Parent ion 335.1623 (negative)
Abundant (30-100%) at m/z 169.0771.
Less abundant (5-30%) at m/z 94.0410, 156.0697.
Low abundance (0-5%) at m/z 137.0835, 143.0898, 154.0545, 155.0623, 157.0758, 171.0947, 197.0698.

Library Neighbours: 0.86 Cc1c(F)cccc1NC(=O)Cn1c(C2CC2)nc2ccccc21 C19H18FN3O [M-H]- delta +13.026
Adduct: [M-H]-
Neutral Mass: 336.1699
Candidate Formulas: C18H20N6O (-0.8 ppm), C15H29O6P (-1.8 ppm), C16H29ClO5 (-2.3 ppm), C17H24F4O2 (-5.0 ppm), C22H24O3 (-8.8 ppm); 39 CHNOPSFCl formulas within 10 ppm
Formula: C18H20N6O
Precursor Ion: C18H19N6O-
Fragments: 171.0947 C11H11N2-; 169.0771 C11H9N2-; 156.0697 C10H8N2-; 94.0410 C4H4N3-
Smiles: n1c(C2CC2)n(CC(=O)NCCNc2ncccn2)c2ccccc12
Instrument: Bruker timsTOF Pro 2
Collision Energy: 40 eV
Ccs: 185.3
